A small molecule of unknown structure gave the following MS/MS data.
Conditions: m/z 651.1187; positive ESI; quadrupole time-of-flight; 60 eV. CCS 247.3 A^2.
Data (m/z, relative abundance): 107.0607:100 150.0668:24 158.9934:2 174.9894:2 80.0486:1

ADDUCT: [2M+H]+
NEUTRAL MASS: 325.0555
FRAGMENTS: 150.0668 C7H8N3O+; 107.0607 C6H7N2+
FORMULA: C13H15N3O3S2
NAME: [4-(5-ethylthiophene-2-sulfonamido)phenyl]urea
SMILES: s1c(CC)ccc1S(=O)(=O)Nc1ccc(NC(N)=O)cc1
